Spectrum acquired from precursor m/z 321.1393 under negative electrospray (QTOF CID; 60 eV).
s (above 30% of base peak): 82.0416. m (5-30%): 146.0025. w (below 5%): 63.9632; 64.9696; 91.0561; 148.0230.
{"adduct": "[M-H]-", "candidate_formulas": "C15H22N4O2S (+0.7 ppm), C15H19F5N2 (-0.8 ppm), C15H19FN4O3 (+7.6 ppm); 38 CHNOPSFCl formulas within 10 ppm", "formula": "C15H22N4O2S", "fragments": "146.0025 C3H4N3O2S-, 82.0416 C3H4N3-, 63.9632 O2S-", "smiles": "Cc1ccccc1C(NS(=O)(=O)c1cnnn1C)C(C)(C)C"}
